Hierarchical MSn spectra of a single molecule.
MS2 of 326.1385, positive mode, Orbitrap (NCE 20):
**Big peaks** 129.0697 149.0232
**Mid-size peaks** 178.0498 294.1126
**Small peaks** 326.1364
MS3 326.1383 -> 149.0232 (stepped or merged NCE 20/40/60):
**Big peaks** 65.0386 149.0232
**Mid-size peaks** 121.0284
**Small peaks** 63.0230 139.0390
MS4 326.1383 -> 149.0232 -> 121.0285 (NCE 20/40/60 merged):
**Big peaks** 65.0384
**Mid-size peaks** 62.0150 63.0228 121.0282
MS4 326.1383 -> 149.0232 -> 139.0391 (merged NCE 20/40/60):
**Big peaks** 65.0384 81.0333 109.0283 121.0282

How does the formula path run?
C19H20NO4+ -(C11H15NO)-> C8H5O3+ -(CO)-> C7H5O2+
adduct: [M+H]+
formula: C19H19NO4
smiles: COC1(CNC(=O)c2ccc3c(c2)OCO3)Cc2ccccc2C1
